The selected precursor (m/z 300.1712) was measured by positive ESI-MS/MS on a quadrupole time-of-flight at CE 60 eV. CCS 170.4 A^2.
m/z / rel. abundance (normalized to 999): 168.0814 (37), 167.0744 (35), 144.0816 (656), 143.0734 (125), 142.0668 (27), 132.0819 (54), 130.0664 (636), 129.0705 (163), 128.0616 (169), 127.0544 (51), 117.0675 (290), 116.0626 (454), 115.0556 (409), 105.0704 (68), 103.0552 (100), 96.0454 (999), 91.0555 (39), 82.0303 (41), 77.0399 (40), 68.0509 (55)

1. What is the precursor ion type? [M+H]+
2. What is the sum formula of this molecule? C17H21N3O2
3. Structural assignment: CCNC(=O)C1Cc2ccccc2CN1Cc1cc(C)no1
